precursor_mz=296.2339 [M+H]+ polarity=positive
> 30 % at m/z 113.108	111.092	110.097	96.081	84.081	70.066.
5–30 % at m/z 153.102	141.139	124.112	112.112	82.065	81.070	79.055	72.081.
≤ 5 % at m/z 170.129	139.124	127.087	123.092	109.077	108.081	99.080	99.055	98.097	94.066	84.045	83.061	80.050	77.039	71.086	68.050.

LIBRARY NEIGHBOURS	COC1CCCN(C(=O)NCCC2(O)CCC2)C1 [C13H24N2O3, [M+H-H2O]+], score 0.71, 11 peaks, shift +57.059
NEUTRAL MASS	295.2260
FORMULA	C16H29N3O2
FRAGMENTS	124.112 C8H14N+, 113.108 C6H13N2+, 111.092 C6H11N2+, 110.097 C7H12N+, 96.081 C6H10N+, 84.081 C5H10N+, 81.070 C6H9+, 70.066 C4H8N+
SMILES	CC(C)CCC(=O)NCC(=O)N1CCC(N2CCCC2)C1
INSTRUMENT	Bruker timsTOF Pro 2
COLLISION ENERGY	60 eV
CCS	170.3
